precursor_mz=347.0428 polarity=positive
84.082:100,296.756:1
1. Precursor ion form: [M+H]+
2. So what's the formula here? C13H19BrN2O2S
3. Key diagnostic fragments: 84.082 = tetrahydropyridinium (piperidine type)
4. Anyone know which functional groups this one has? secondary amine, sulfonamide, benzene ring, piperidine, aryl bromide
5. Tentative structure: Cc1ccc(Br)cc1S(=O)(=O)N(C)C1CCNCC1
6. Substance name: 5-bromo-N,2-dimethyl-N-(piperidin-4-yl)benzene-1-sulfonamide
7. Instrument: Bruker timsTOF Pro 2
8. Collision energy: 60 eV
9. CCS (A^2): 169.2
